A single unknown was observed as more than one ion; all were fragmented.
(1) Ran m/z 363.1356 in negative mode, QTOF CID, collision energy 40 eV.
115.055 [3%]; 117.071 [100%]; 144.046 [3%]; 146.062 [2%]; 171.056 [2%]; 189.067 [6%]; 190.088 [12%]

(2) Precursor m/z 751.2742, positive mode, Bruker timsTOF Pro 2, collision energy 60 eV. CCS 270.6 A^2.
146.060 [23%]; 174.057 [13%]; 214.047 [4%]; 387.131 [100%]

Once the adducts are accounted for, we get 364.1429 from 363.1356 as [M-H]-; 364.1425 from 751.2742 as [2M+Na]+.
Question: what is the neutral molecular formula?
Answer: C21H20N2O4
Question: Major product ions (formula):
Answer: from the [2M+Na]+ precursor, 387.131 C21H20N2NaO4+; 174.057 C10H8NO2+; 146.060 C9H8NO+
Question: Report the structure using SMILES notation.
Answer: c1(C2CN(C(=O)CN3Cc4ccccc4C3=O)CC2C(=O)O)ccccc1
Question: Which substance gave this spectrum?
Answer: rac-(3R,4R)-1-[2-(1-oxo-2,3-dihydro-1H-isoindol-2-yl)acetyl]-4-phenylpyrrolidine-3-carboxylic acid
